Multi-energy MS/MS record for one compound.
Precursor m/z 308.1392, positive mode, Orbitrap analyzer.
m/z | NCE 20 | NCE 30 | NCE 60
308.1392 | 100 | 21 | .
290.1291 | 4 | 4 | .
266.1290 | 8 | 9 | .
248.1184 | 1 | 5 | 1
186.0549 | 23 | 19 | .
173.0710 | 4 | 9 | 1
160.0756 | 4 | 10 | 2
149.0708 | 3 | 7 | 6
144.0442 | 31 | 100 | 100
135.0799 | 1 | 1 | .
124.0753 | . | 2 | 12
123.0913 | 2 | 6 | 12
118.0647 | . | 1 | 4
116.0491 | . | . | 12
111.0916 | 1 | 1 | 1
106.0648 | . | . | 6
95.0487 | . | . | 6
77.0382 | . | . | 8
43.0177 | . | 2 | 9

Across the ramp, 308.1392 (C18H18N3O2+) is the base peak at the low end and 144.0442 (C9H6NO+) at the high end.
Which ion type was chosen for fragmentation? [M+H]+. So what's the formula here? C18H17N3O2. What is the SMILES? Cc1cc(C)nc(NC(=O)c2c(-c3ccccc3)noc2C)c1.
